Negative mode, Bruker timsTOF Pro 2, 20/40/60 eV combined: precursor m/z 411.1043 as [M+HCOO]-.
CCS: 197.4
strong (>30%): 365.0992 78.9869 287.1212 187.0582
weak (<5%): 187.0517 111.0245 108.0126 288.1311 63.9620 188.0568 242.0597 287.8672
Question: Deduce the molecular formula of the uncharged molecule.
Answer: C17H19FN2O4S
Question: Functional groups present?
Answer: amide; sulfonamide; benzene ring; aryl fluoride
Question: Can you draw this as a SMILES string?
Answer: Fc1ccc(Oc2ccc(CNC(=O)CN(C)S(C)(=O)=O)cc2)cc1
